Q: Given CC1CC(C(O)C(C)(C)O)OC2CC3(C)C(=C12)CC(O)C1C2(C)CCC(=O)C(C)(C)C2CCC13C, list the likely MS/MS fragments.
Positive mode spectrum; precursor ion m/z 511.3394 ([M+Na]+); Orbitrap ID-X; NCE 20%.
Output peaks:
large (30-100%) | 397.2741 [C26H37O3+],433.3110 [C30H41O2+],451.3213 [C30H43O3+],511.3418 [C30H48NaO5+]
medium (5-30%) | 395.2598 [C26H35O3+],493.3321 [C30H46NaO4+]
